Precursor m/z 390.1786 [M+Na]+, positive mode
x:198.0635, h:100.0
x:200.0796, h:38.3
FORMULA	C21H25N3O3
RDBE	11
GROUPS	amide, benzene ring, pyridine
SMILES	NC(=O)c1ccc2c(n1)N(C(=O)CCCOc1ccc(C)c(C)c1)CCC2
INSTRUMENT	Orbitrap ID-X
COLLISION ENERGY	45% (normalized)
